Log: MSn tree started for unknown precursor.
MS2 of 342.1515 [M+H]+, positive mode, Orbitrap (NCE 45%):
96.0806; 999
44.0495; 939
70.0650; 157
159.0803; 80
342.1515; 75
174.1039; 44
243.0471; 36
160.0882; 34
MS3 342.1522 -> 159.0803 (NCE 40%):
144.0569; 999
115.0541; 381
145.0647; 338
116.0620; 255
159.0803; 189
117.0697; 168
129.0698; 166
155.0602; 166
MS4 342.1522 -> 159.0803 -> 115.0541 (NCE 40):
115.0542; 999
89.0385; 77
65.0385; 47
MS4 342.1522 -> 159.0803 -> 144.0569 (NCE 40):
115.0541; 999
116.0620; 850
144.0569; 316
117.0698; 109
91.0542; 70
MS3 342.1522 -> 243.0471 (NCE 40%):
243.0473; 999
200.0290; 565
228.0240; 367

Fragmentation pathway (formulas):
C20H24NO2S+ -(C9H13NOS)-> C11H11O+ -(C2H4O)-> C9H7+
C20H24NO2S+ -(C9H13NOS)-> C11H11O+ -(CH3)-> C10H8O+
C20H24NO2S+ -(C6H13N)-> C14H11O2S+
What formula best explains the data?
C20H23NO2S
Please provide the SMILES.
COc1ccc2c(c1)C(C1CCN(C)CC1)Oc1ccccc1S2
